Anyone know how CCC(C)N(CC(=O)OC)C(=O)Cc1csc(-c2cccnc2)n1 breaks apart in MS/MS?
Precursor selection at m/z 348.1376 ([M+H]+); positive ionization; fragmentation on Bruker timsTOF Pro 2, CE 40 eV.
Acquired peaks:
INTENSE, 30-100%	175.0332 [C9H7N2S+] 203.0282 [C10H7N2OS+]
MODERATE, 5-30%	90.0555 [C3H8NO2+]
FAINT, 0-5%	146.1184 [C7H16NO2+] 70.9955
CCS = 182.4
